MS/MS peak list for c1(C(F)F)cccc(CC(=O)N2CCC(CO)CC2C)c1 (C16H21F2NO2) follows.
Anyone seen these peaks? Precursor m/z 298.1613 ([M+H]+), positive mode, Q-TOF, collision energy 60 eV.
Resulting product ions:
141.052 100 C8H7F2+
91.055 30 C7H7+
101.040 22
121.045 9 C8H6F+
149.040 5 C9H6FO+
77.040 4
75.024 3
95.086 2 C7H11+
Ion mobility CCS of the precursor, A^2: 171.4
